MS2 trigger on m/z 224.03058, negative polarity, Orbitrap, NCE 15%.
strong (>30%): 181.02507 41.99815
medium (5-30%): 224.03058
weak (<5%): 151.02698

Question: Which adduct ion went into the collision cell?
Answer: [M-H]-
Question: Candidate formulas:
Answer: C6H9F2N3O2S (-2.2 ppm), C8H7N3O5 (-3.2 ppm), C7H13FNO2PS (-4.5 ppm); 6 CHNOPSFCl formulas within 5 ppm
Question: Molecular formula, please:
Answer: C8H7N3O5
Question: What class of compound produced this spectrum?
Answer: Toluenes
Question: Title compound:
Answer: dinitolmide
Question: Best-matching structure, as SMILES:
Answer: O=C(N)c1cc([N+](=O)[O-])cc([N+](=O)[O-])c1C
